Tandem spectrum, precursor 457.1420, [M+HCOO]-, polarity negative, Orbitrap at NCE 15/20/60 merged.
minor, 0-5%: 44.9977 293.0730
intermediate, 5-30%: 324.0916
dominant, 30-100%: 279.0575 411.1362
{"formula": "C22H21FN2O5", "name": "ETHYL 2-{[2-(4-FLUOROPHENYL)-6-(2-METHOXYACETAMIDO)QUINOLIN-4-YL]OXY}ACETATE", "smiles": "CCOC(=O)COc1cc(-c2ccc(F)cc2)nc2ccc(NC(=O)COC)cc12"}
